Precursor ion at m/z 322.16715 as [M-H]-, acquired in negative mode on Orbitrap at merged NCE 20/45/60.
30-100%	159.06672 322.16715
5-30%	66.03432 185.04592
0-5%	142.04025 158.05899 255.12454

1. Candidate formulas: C18H21N5O (-0.6 ppm), C15H30FNOS2 (-2.7 ppm), C17H25NO5 (+3.6 ppm), C15H22FN5O2 (-4.1 ppm), C15H27F2NO2S (+4.2 ppm); 11 CHNOPSFCl formulas within 5 ppm
2. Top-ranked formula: C18H21N5O
3. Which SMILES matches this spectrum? CC(C)CC(C(=O)Nc1cccc(-c2ncn[nH]2)c1)n1cccc1
